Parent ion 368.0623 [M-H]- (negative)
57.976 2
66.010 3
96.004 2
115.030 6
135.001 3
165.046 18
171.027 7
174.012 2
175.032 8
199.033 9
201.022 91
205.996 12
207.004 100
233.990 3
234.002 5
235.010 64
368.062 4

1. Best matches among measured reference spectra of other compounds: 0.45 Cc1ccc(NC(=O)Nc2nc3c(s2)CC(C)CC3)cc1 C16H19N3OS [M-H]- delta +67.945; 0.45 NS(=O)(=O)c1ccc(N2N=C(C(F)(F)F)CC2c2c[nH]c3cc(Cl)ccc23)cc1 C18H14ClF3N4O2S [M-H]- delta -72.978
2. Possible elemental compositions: C15H15NO10 (-0.1 ppm), C19H16ClN3OS (-1.9 ppm), C12H15F4N5S2 (-2.5 ppm), C11H14ClF6N3O2 (+4.6 ppm), C22H9F2N3O (-4.9 ppm); 68 CHNOPSFCl formulas within 5 ppm
3. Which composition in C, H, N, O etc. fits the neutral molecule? C19H16ClN3OS
4. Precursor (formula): C19H15ClN3OS-
5. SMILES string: O=C(CSc1ccc(-c2ccc(Cl)cc2)nn1)NCc1ccccc1
6. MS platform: Orbitrap ID-X, MSn scans merged into one pseudo-MS2
7. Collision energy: NCE 20/30/40/60 merged
